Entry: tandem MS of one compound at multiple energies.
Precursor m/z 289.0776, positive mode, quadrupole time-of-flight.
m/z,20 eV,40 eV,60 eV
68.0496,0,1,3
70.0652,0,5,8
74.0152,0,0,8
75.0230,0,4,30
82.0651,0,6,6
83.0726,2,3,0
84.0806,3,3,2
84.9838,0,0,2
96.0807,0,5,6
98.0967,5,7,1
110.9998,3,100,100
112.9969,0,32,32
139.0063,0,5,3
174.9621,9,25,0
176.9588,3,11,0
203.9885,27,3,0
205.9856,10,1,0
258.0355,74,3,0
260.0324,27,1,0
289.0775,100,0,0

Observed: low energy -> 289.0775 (C12H18ClN2O2S+) base peak; high energy -> 110.9998 (C6H4Cl+) base peak.
Question: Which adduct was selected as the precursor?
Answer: [M+H]+
Question: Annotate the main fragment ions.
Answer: 258.0355 C11H13ClNO2S+, 203.9885 C7H7ClNO2S+, 174.9621 C6H4ClO2S+, 110.9998 C6H4Cl+, 75.0230 C6H3+
Question: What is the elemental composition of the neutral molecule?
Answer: C12H17ClN2O2S
Question: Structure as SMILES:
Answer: CNCC1CCCN1S(=O)(=O)c1cccc(Cl)c1
